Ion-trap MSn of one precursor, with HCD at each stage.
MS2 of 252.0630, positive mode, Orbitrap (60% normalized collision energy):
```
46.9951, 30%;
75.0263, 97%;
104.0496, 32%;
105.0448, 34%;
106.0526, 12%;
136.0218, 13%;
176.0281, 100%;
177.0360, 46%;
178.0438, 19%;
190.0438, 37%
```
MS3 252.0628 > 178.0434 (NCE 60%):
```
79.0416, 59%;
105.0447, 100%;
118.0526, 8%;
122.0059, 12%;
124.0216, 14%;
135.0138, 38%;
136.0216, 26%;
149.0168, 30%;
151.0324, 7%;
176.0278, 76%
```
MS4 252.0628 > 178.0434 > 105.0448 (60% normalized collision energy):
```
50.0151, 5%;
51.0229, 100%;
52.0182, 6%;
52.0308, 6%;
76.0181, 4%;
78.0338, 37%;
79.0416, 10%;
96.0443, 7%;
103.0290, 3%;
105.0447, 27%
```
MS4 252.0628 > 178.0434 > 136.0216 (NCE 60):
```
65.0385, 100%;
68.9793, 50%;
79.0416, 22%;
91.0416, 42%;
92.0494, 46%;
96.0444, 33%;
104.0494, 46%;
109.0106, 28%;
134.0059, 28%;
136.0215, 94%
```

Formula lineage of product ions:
C11H14N3S2+ -(C3H6S)-> C8H8N3S+ -(CH2N2)-> C7H6NS+
{"adduct": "[M+H]+", "formula": "C11H13N3S2", "smiles": "CSCCNc1nc(-c2cccnc2)cs1"}
